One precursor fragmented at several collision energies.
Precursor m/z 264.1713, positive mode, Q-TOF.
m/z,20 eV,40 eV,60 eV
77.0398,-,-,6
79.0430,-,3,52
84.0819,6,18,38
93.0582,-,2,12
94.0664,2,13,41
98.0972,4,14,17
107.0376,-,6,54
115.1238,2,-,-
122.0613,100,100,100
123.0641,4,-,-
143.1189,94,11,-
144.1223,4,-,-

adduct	[M+H]+
formula	C14H21N3O2
smiles	CCc1[nH]ccc1C(=O)N(C)C1CCCCNC1=O
